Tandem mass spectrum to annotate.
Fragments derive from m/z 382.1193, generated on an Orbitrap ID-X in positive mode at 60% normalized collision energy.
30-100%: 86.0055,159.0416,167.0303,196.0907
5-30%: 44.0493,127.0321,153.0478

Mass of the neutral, [M+H]+ basis: 382.1193 - 1.0073 = 381.1120 Da
Exam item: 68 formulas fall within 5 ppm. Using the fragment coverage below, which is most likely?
C16H15N9OS 0.0 ppm, 100%
C8H16F5N9OS +0.4 ppm, 100%
C18H18F3N3OS -0.6 ppm, 100%
Coverage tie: C18H18F3N3OS and C16H15N9OS. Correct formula C18H18F3N3OS, mass error -0.6 ppm, RDBE 10.
Proposed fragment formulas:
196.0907 C9H14N3S+, loss of C9H5F3O
167.0303 C9H5F2O+, loss of C9H14FN3S
159.0416 C8H6F3+, loss of C10H13N3OS
153.0478 C7H9N2S+, loss of C11H10F3NO
127.0321 C5H7N2S+, loss of C13H12F3NO
86.0055 C3H4NS+, loss of C15H15F3N2O
44.0493 C2H6N+, loss of C16H13F3N2OS
Explained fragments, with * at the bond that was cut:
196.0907 *N1CC2CN(c3nccs3)CC2C1
159.0416 *Cc1ccc(C(F)(F)F)cc1
153.0478 *C1CN(c2nccs2)CC1*
127.0321 *CN(C*)c1nccs1
The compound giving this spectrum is 1-[5-(1,3-thiazol-2-yl)-octahydropyrrolo[3,4-c]pyrrol-2-yl]-2-[4-(trifluoromethyl)phenyl]ethan-1-one, C18H18F3N3OS, SMILES O=C(Cc1ccc(C(F)(F)F)cc1)N1CC2CN(c3nccs3)CC2C1.
